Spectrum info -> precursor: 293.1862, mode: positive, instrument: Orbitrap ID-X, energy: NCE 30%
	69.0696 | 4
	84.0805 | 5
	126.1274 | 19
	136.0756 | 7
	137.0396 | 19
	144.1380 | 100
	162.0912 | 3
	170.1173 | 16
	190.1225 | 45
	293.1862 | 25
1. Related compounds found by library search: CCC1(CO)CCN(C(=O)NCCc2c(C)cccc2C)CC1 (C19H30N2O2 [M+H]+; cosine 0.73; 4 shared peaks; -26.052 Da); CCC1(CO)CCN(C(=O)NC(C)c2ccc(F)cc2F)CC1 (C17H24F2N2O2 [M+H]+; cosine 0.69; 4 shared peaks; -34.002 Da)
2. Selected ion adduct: [M+H]+
3. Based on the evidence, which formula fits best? C16H24N2O3
4. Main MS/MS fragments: 170.1173 C9H16NO2+; 144.1380 C8H18NO+; 136.0756 C8H10NO+; 126.1274 C8H16N+; 84.0805 C5H10N+
5. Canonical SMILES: CCC1(CO)CCN(C(=O)Nc2cccc(OC)c2)CC1
